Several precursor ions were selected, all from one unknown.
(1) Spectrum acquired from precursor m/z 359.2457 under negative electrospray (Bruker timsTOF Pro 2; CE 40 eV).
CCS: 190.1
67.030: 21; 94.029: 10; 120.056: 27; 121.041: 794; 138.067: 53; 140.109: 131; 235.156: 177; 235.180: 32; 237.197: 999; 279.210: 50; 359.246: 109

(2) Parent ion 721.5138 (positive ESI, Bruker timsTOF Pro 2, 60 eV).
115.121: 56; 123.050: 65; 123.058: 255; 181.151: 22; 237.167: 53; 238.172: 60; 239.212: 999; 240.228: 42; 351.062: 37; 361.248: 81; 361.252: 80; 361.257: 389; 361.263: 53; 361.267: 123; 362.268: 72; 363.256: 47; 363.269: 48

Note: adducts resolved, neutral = 360.2530 from 359.2457 as [M-H]-, 360.2533 from 721.5138 as [2M+H]+.
formula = C20H32N4O2
fragments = from the [M-H]- precursor, 237.197 C14H25N2O-, 235.156 C12H19N4O-, 140.109 C8H14NO-, 138.067 C6H8N3O-, 121.041 C6H5N2O-
smiles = CC1CN(C(=O)CCc2c[nH]cn2)CC1CNC(=O)CC1CCCCC1
